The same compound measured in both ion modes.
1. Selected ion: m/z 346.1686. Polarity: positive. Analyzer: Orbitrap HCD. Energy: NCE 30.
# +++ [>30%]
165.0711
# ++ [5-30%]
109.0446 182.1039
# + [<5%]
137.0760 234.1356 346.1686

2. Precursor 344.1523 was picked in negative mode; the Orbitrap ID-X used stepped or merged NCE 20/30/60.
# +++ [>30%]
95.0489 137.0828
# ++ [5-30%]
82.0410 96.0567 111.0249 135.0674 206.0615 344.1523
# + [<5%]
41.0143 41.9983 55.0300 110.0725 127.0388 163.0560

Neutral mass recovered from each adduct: 345.1613 from 346.1686 as [M+H]+, 345.1596 from 344.1523 as [M-H]-.
1. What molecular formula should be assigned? C17H20FN5O2
2. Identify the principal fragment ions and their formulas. from the [M-H]- precursor, 137.0828 C6H9N4-; 111.0249 C6H4FO-; 96.0567 C4H6N3-; 95.0489 C4H5N3-; 82.0410 C3H4N3-
3. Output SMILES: Cc1nc2n(n1)CCN(C(=O)NC1CCCOc3cc(F)ccc31)C2
